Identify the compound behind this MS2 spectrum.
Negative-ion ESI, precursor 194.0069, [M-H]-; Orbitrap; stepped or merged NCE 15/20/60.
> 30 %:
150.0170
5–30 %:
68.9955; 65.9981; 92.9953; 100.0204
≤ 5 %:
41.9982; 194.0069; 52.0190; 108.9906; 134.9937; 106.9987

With [M-H]- as the ion type, we get M = 194.0069 + 1.0073 = 195.0142.
Candidates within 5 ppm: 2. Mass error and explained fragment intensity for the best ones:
C12H5NS -0.5 ppm, 1%
C6H4F3NO3 -0.8 ppm, 100%
Since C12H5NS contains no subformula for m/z 150.0170, and C6H4F3NO3 yields C5H3F3NO-, the latter is preferred.
Preferred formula C6H4F3NO3 -- -0.8 ppm, RDBE 4, strongest fragment support.
Peak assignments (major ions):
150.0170 C5H3F3NO-, loss of carbon dioxide (CO2)
68.9955 CF3-, loss of C5H3NO3
65.9981 C3NO-, loss of C3H3F3O2
What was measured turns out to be Cc1noc(C(F)(F)F)c1C(=O)O, i.e. C6H4F3NO3.
